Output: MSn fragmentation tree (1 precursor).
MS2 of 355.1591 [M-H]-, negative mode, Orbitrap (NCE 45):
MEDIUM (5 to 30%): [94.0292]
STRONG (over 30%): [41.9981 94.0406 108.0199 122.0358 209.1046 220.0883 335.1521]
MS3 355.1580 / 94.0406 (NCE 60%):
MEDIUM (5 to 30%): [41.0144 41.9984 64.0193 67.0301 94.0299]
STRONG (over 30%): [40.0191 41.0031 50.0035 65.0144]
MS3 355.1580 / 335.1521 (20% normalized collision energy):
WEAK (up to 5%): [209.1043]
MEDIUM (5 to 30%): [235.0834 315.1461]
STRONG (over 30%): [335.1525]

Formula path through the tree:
C16H21F2N4O3-, minus C12H17F2NO3 gives C4H4N3-
C16H21F2N4O3-, minus FH gives C16H20FN4O3-
Molecular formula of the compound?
C16H22F2N4O3
Annotated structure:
n1c(NC(=O)C2CCC(F)(F)CC2)ccn1CC(=O)N1CCOCC1
